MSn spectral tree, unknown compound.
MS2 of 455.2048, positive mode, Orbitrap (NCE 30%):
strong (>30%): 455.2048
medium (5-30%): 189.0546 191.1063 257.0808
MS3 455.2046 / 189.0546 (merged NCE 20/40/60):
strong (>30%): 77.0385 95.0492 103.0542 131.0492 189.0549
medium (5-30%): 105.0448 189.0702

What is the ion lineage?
C24H32NaO7+, minus C13H23NaO4 gives C11H9O3+
- Ion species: [M+Na]+
- What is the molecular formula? C24H32O7
- To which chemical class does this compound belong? Lignans, neolignans and related compounds / Dibenzylbutane lignans
- Biosynthetic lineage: Shikimates and Phenylpropanoids / Lignans / Dibenzylbutane lignans
- Deduced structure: COCC(Cc1ccc(OC)c(OC)c1)C(COC)Cc1cc(OC)c2c(c1)OCO2
- Assigned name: Niranthin
